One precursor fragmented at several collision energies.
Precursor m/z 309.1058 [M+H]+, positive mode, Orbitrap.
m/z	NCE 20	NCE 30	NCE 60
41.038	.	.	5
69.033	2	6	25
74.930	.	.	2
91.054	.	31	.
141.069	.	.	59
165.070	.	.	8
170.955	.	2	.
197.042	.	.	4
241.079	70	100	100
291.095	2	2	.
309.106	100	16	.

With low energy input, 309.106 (C18H17N2OS+) is the prominent product ion; with high energy input, 241.079 (C14H13N2S+) is.
Predicted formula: C18H16N2OS
Suggested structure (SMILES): O=C(Nc1ncc(Cc2cccc3ccccc23)s1)C1CC1
